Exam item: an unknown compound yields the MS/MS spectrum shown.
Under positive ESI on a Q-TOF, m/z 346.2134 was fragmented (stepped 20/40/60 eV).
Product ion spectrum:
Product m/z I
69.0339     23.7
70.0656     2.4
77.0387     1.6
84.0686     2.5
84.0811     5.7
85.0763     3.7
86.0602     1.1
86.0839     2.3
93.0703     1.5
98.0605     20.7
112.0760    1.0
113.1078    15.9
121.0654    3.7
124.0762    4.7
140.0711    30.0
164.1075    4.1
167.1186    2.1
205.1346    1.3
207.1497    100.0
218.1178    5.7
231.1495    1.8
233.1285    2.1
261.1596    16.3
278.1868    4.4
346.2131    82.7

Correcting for [M+H]+, the parent compound comes out at 346.2134 - 1.0073 = 345.2061 Da.
How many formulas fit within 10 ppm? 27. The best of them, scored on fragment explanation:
C12H27N9OS +0.6 ppm, 99%
C19H27N3O3 +2.6 ppm, 100%
C13H28N7O2P +5.5 ppm, 98%
C12H24FN9O2 +7.0 ppm, 100%
Equal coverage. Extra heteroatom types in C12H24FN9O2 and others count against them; C19H27N3O3 stands (+2.6 ppm, RDBE 8).
Peak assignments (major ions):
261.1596 C15H21N2O2+, loss of C4H7NO
207.1497 C12H19N2O+, loss of C7H9NO2
140.0711 C7H10NO2+, loss of C12H18N2O
98.0605 C5H8NO+, loss of C14H20N2O2
69.0339 C4H5O+, loss of C15H23N3O2
Interpreted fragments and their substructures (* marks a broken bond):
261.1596 *CCC(=O)N1CCN(CCOc2ccccc2)CC1
207.1497 *N1CCN(CCOc2ccccc2)CC1
140.0711 *C(=O)CCNC(=O)C1CC1
98.0605 *CNC(=O)C1CC1
The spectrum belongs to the C19H27N3O3 compound O=C(NCCC(=O)N1CCN(CCOc2ccccc2)CC1)C1CC1.
